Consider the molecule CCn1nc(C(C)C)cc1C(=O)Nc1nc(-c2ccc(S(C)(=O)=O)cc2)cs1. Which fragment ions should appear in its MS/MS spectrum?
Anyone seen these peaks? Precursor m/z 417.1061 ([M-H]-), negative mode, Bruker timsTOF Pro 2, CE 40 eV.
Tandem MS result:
over 30%: 205.109 / 338.121 [C18H18N4OS-] / 417.106 [C19H21N4O3S2-]
5 to 30%: 210.989 / 252.003 [C10H8N2O2S2-] / 278.990 [C11H7N2O3S2-] / 389.074 [C17H17N4O3S2-] / 390.093
up to 5%: 109.077 [C6H9N2-] / 177.078 / 236.086 / 311.108 / 323.097 [C17H15N4OS-] / 337.113 [C18H17N4OS-] / 401.074 [C18H17N4O3S2-]
Ion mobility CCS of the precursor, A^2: 212.7
